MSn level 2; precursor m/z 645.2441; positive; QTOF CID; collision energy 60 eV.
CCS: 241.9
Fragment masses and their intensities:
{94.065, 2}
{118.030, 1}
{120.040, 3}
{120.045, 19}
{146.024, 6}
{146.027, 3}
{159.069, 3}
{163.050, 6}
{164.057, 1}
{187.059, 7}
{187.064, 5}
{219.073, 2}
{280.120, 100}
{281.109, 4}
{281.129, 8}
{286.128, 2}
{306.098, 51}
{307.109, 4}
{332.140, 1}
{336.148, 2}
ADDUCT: [2M+H]+
FORMULA: C16H14N6O2
PRECURSOR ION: C32H29N12O4+
FRAGMENTS: 306.098 C16H12N5O2+; 280.120 C15H14N5O+; 120.045 C7H6NO+
RDBE: 13
SMILES: NC(=O)Nc1cccc(C(=O)Nc2cccc(-c3nnc[nH]3)c2)c1
NAME: 3-(carbamoylamino)-N-[3-(4H-1,2,4-triazol-3-yl)phenyl]benzamide
